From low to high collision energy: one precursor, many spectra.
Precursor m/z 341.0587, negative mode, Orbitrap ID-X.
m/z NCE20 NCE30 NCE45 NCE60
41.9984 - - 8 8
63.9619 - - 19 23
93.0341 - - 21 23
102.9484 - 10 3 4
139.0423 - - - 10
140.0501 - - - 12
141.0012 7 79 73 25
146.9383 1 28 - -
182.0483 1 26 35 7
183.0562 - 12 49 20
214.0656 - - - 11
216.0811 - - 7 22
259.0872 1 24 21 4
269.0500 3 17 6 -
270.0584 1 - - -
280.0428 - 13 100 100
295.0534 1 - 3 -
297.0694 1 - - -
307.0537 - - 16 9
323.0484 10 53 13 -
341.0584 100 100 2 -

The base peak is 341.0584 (C17H13N2O4S-) when the collision energy is low and 280.0428 (C16H10NO2S-) when it is high.
Q: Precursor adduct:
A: [M-H]-
Q: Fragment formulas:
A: 323.0484 C17H11N2O3S-, 307.0537 C17H11N2O2S-, 280.0428 C16H10NO2S-, 183.0562 C11H7N2O-, 141.0012 C6H5O2S-, 140.0501 C10H6N-, 63.9619 O2S-
Q: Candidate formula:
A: C17H14N2O4S
Q: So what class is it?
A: Benzenoids > Benzene and substituted derivatives > Sulfanilides
Q: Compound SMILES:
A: O=C(C=CC#Cc1cccc(NS(=O)(=O)c2ccccc2)c1)NO
Q: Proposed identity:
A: oxamflatin
